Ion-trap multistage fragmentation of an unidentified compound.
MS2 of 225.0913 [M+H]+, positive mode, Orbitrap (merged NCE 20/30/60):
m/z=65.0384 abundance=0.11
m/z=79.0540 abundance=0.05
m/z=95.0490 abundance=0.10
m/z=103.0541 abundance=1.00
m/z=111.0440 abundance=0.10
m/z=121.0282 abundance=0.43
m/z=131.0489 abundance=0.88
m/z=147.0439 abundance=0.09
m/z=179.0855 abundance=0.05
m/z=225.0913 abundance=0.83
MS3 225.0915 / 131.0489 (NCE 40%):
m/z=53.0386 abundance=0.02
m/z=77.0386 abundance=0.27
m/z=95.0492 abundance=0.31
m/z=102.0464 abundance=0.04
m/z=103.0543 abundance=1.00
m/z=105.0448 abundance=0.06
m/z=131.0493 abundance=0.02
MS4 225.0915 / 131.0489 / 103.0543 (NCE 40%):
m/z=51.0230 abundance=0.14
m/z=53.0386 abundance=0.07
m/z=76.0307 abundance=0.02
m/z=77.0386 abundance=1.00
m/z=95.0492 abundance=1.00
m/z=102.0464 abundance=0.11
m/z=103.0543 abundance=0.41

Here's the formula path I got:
C15H13O2+, minus C6H6O gives C9H7O+, minus CO gives C8H7+
- Which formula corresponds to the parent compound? C15H12O2
- Likely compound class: Chalcones and dihydrochalcones
- Structure, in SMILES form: O=C(C=Cc1ccccc1)c1ccc(O)cc1
- Compound: 4'-Hydroxychalcone
